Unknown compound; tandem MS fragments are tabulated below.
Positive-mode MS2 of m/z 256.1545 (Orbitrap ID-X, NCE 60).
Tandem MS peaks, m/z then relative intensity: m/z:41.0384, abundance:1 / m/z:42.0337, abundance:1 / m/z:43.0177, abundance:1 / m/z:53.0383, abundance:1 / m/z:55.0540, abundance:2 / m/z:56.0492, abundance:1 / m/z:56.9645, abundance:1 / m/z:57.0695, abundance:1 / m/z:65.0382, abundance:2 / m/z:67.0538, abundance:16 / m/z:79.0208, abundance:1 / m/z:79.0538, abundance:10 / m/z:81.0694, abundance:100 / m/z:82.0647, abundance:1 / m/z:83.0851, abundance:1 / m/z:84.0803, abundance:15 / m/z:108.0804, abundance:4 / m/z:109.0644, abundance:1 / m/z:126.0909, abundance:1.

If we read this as [M+H]+, the neutral should be 256.1545 - 1.0073 = 255.1472 Da.
Of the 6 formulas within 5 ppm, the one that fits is C13H21NO4 (+0.6 ppm, RDBE 4).
Going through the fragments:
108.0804 C7H10N+, loss of C6H12O4
84.0803 C5H10N+, loss of C8H12O4
81.0694 C6H9+, loss of C7H13NO4
79.0538 C6H7+, loss of C7H15NO4
67.0538 C5H7+, loss of C8H15NO4
Putative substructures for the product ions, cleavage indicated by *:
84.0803 *CC1(CN*)CC1
81.0694 *C1CCCC(*)C1
79.0538 *C1CCCC(*)C1
67.0538 *CC1(C*)CC1
Our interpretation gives 3-({[1-(hydroxymethyl)cyclopropyl]methyl}carbamoyl)cyclohexane-1-carboxylic acid (C13H21NO4): O=C(O)C1CCCC(C(=O)NCC2(CO)CC2)C1
